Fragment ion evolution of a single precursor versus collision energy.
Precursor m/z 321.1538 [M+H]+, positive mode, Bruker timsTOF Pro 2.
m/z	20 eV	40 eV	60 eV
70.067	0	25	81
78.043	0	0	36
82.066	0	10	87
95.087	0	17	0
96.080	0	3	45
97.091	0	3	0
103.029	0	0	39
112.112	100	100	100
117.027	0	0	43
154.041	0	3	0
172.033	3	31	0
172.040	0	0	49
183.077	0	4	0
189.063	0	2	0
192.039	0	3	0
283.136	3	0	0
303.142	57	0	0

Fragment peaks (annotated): 303.142 C13H18F3N4O+; 112.112 C7H14N+; 96.080 C6H10N+; 95.087 C7H11+; 82.066 C5H8N+; 70.067 C4H8N+. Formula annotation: C13H19F3N4O2. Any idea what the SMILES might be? Cn1cc(NC(=O)N(CC(C)(C)O)C2CC2)c(C(F)(F)F)n1.
